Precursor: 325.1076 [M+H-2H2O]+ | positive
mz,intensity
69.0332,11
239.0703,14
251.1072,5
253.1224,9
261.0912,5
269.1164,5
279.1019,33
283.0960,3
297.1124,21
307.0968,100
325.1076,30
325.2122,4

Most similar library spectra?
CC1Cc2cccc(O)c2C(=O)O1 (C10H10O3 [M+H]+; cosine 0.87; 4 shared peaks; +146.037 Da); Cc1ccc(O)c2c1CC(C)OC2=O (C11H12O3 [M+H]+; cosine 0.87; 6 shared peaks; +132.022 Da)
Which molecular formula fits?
C19H20O7
Determine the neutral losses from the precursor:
H2O (water) to 307.0968; CO (carbon monoxide) to 297.1124
Predicted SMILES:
CC1CC(=O)C2C(O)(C1)CC(O)C13OC21C(=O)c1cccc(O)c1C3O
MS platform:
Orbitrap ID-X
CE:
NCE 20
